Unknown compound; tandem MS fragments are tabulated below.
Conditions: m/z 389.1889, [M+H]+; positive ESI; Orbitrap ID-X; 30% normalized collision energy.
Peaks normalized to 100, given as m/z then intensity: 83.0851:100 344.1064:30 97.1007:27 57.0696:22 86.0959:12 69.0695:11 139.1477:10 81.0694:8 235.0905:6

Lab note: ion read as [M+H]+, so M = 389.1889 - 1.0073 = 388.1816 Da.
Accurate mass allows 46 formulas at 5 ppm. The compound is C21H28N2O3S (-1.1 ppm, 9 rings plus double bonds).
Given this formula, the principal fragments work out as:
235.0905 C12H15N2OS+, loss of C9H14O2
139.1477 C10H19+, loss of C11H10N2O3S
97.1007 C7H13+, loss of C14H16N2O3S
86.0959 C5H12N+, loss of C16H17NO3S
83.0851 C6H11+, loss of C15H18N2O3S
81.0694 C6H9+, loss of C15H20N2O3S
69.0695 C5H9+, loss of C16H20N2O3S
57.0696 C4H9+, loss of C17H20N2O3S; butyl cation
The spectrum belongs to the C21H28N2O3S compound CCCCC1CCC(C(=O)NNS(=O)(=O)c2ccc3ccccc3c2)CC1.
